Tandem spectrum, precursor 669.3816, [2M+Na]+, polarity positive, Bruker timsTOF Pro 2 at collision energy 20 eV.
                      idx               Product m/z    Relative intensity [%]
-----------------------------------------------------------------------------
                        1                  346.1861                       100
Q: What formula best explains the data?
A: C15H25N5O3
